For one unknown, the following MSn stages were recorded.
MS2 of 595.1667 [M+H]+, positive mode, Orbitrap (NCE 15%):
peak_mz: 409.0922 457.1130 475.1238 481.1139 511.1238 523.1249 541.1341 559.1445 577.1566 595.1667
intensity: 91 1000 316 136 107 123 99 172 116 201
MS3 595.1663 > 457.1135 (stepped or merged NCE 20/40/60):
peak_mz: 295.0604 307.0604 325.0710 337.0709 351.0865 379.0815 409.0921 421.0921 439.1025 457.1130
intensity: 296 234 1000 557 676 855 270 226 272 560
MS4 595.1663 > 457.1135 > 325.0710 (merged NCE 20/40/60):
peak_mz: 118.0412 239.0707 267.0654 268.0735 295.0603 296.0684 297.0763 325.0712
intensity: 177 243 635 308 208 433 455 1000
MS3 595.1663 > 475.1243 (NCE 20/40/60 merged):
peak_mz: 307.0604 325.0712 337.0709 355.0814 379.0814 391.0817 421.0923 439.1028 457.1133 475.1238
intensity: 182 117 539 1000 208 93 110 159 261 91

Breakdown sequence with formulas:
C27H31O15+ -(C4H10O5)-> C23H21O10+ -(C5H8O4)-> C18H13O6+
C27H31O15+ -(C4H8O4)-> C23H23O11+
What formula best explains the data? C27H30O15. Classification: Isoflavonoid C-glycosides. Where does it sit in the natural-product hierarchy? Shikimates and Phenylpropanoids; Isoflavonoids; Isoflavones. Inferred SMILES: O=c1c(-c2ccc(O)cc2)coc2c(C3OC(CO)C(O)C(O)C3O)c(O)c(C3OC(CO)C(O)C(O)C3O)c(O)c12. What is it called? Paniculatin.
